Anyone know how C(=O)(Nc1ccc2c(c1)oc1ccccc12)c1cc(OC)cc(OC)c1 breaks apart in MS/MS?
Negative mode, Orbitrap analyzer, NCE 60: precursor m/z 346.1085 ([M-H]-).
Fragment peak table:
>30%: 95.0131 / 122.0365. 5-30%: 41.9980 / 67.0183 / 96.9923 / 123.0080 / 138.0314. <5%: 107.0131 / 110.0003 / 111.0081 / 139.0031 / 208.0395 / 315.0523 / 330.0758 / 331.0839.
